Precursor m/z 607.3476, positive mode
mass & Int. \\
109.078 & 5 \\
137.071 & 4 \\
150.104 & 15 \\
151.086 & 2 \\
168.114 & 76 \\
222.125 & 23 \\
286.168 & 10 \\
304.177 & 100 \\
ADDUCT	[2M+H]+
FORMULA	C15H21N5O2
SMILES	Cc1n[nH]c(C)c1CC(=O)NC1CCOC1c1cnn(C)c1
INSTRUMENT	Bruker timsTOF Pro 2
COLLISION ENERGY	40 eV
CCS	239.8
